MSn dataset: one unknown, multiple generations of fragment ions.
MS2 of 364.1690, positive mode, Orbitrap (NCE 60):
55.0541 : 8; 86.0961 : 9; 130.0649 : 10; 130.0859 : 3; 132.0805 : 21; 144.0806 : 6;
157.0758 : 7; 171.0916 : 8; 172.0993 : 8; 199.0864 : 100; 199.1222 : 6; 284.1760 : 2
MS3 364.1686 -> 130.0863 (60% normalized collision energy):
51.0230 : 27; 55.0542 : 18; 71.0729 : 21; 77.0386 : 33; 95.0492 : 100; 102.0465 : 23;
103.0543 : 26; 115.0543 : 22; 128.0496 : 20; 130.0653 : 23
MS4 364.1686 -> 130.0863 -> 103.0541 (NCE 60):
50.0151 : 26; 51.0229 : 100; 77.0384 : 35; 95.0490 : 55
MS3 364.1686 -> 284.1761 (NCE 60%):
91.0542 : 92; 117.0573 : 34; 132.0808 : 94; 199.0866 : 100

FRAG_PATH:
C18H26N3O3S+ -(CH4O2S)-> C17H22N3O+
- Which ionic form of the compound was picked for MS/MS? [M+H]+
- Top-ranked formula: C18H25N3O3S
- Annotated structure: C(C)(C)(CN(C)C(=O)c1cnn(-c2ccccc2C)c1C)S(C)(=O)=O
